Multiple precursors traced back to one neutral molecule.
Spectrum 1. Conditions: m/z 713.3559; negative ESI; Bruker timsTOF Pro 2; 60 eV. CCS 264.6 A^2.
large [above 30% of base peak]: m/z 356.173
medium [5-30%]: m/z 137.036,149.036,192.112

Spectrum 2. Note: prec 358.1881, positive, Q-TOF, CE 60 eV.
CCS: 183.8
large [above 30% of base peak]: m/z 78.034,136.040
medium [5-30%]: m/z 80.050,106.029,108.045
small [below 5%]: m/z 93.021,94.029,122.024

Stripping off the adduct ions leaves 357.1816 from 713.3559 as [2M-H]-; 357.1808 from 358.1881 as [M+H]+.
{"formula": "C18H23N5O3", "fragments": "from the [2M-H]- precursor, 356.173 C18H22N5O3-, 149.036 C7H5N2O2-, 137.036 C6H5N2O2-", "smiles": "COCc1n[nH]c(C2CN(C(=O)c3cccnc3OC)CC2C2CC2)n1"}
